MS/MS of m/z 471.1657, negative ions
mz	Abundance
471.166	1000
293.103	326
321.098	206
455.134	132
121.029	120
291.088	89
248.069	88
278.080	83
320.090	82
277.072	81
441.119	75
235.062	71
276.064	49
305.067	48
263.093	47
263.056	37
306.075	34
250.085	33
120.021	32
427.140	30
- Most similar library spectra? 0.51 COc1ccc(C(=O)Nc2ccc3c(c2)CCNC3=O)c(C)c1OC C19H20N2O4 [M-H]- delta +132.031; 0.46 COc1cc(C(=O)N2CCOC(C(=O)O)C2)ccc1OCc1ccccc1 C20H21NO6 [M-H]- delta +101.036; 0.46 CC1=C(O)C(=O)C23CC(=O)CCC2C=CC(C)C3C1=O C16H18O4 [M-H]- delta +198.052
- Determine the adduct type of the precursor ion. [M-H]-
- Empirical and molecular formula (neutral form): C26H24N4O5
- Write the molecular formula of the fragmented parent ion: C26H23N4O5-
- Which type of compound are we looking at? Benzenoids > Benzene and substituted derivatives > Anilides
- Report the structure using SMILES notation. CNc1nc(-c2cccc(NC(=O)c3ccc(C(=O)OC)cc3)c2)c2cc(OC)c(OC)cc2n1
- What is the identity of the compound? Lotamilast
- Which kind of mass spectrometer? Orbitrap ID-X, MSn scans merged into one pseudo-MS2
- Energy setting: merged NCE 20/40/45/60
